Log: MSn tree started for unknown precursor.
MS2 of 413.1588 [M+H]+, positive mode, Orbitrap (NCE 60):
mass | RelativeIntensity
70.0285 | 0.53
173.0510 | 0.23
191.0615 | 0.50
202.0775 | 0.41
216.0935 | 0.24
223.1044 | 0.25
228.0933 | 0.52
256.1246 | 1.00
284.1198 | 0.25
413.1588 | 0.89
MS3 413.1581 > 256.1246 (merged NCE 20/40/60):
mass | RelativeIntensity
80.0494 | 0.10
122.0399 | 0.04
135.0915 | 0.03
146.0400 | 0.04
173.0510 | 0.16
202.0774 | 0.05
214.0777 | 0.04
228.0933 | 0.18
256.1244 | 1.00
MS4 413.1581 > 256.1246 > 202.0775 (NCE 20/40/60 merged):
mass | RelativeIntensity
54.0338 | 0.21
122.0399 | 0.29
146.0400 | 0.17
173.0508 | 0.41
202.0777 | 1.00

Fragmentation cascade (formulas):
C22H20F3N4O+ -(C7H5F2NO)-> C15H15FN3+ -(C4H6)-> C11H9FN3+
Formula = C22H19F3N4O
Smiles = O=C(Nc1cc(F)cc(F)c1)C1CCCN(c2ccnc(-c3ccc(F)cc3)n2)C1
